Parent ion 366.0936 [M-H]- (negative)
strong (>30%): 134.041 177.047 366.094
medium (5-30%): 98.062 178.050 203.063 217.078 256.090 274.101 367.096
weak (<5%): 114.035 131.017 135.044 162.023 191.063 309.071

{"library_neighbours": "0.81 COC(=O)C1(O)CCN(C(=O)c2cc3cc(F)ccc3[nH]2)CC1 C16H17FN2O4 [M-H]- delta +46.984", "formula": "C16H18FN3O4S", "fragments": "274.101 C14H13FN3O2-; 217.078 C12H10FN2O-; 203.063 C11H8FN2O-; 177.047 C9H6FN2O-; 134.041 C8H5FN-", "smiles": "CNC(=O)CC1CS(=O)(=O)CCN1C(=O)c1cc2c(F)cccc2[nH]1", "instrument": "Bruker timsTOF Pro 2", "collision_energy": "stepped 20/40/60 eV", "ccs": "179.9"}
